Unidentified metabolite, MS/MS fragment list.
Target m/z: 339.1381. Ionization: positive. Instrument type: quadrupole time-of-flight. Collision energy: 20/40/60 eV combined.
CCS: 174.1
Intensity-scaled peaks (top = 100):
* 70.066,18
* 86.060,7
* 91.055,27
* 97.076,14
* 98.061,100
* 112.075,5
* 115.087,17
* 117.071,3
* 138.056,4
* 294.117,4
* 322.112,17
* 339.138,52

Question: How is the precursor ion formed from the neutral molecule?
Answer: [M+H]+
Question: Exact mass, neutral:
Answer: 338.1300
Question: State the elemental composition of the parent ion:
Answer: C16H23N2O4S+
Question: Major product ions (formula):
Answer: 322.112 C16H20NO4S+, 115.087 C5H11N2O+, 112.075 C6H10NO+, 98.061 C5H8NO+, 97.076 C5H9N2+, 91.055 C7H7+, 86.060 C4H8NO+, 70.066 C4H8N+
Question: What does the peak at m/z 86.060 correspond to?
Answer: C4H8NO+
Question: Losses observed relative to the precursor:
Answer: H3N (ammonia) to 322.112
Question: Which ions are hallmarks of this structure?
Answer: 91.055 = benzyl/tropylium; 70.066 = pyrrolinium (proline/pyrrolidine immonium)
Question: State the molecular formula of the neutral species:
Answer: C16H22N2O4S
Question: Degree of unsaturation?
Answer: 7
Question: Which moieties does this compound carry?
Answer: amide; sulfone; benzene ring; pyrrolidine
Question: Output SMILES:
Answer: c1ccccc1CCCS(=O)(=O)CC(=O)N1CCC(C(N)=O)C1
Question: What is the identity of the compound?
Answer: 1-[2-(3-phenylpropanesulfonyl)acetyl]pyrrolidine-3-carboxamide
